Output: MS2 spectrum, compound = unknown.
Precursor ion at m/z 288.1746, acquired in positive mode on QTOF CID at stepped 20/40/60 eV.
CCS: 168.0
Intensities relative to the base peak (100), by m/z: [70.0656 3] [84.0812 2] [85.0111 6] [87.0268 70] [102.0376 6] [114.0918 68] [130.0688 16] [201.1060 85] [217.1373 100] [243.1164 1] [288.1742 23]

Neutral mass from [M+H]+: 288.1746 - 1.0073 = 287.1673 Da.
Got 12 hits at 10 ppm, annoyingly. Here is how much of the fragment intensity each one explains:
C13H25N3O2S +2.0 ppm, 100%
C10H23F2N3O4 +5.8 ppm, 24%
C15H26ClNO2 +7.4 ppm, 49%
The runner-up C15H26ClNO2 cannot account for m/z 87.0268, which C13H25N3O2S explains as C4H7S+.
We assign C13H25N3O2S, which fits the MS/MS peaks best (+2.0 ppm; RDBE = 3).
Major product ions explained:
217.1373 C10H21N2OS+, loss of C3H5NO
201.1060 C9H17N2OS+, loss of morpholine (C4H9NO)
130.0688 C6H12NS+, loss of C7H14N2O2
114.0918 C6H12NO+, loss of C7H14N2OS
102.0376 C4H8NS+, loss of C9H18N2O2
87.0268 C4H7S+, loss of C9H19N3O2
85.0111 C4H5S+, loss of C9H21N3O2
Proposed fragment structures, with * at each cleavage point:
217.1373 *N(CCN1CCOCC1)C1CCSC1
201.1060 *CCN(C(=O)NCC)C1CCSC1
130.0688 *CCN(*)C1CCSC1
114.0918 *CCN1CCOCC1
Answer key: 3-ethyl-1-[2-(morpholin-4-yl)ethyl]-1-(thiolan-3-yl)urea (C13H25N3O2S); SMILES CCNC(=O)N(CCN1CCOCC1)C1CCSC1
